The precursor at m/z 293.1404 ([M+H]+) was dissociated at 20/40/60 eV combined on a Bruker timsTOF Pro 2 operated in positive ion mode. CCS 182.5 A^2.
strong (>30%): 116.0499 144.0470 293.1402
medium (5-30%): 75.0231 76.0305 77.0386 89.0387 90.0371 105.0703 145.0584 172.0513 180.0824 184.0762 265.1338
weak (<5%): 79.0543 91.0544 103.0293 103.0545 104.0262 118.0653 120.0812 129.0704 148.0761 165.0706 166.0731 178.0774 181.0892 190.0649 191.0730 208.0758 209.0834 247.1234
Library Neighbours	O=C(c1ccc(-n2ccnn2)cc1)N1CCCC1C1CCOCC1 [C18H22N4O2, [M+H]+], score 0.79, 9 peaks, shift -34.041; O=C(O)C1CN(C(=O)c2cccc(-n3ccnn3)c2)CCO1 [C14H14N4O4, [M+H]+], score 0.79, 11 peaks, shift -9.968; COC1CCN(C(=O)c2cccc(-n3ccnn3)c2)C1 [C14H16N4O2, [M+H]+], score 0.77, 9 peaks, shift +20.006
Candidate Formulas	C14H17FN4O2 (-1.5 ppm), C17H16N4O (+2.4 ppm), C14H20N4OS (-9.1 ppm); 25 CHNOPSFCl formulas within 10 ppm
Formula	C17H16N4O
Groups	amide; benzene ring
Smiles	Cc1ccc(C)c(NC(=O)c2cccc(-n3ccnn3)c2)c1
